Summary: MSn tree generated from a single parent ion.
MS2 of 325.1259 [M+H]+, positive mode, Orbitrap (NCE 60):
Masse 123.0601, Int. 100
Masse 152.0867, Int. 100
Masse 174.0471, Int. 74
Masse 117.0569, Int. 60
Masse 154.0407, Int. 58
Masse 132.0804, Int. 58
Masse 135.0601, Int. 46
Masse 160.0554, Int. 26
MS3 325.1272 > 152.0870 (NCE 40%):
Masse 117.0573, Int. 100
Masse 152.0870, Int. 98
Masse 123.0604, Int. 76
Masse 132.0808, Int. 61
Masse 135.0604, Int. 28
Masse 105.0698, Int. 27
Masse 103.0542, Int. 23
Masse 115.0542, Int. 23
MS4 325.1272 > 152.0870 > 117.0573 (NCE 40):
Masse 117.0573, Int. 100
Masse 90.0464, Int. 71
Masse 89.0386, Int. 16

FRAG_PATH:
C15H16F3N4O+ -(C6H5F2N3O)-> C9H11FN+ -(CH4F)-> C8H7N+
FORMULA	C15H15F3N4O
SMILES	C1Cc2cc(F)ccc2CN1C(=O)Nc1ccn(CC(F)F)n1
